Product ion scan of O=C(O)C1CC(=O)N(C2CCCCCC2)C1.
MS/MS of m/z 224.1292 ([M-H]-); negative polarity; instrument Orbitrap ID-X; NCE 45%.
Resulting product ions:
55.0185 = 4
99.0082 = 13
166.1231 = 23
180.1387 = 41
194.1180 = 47
224.1286 = 100
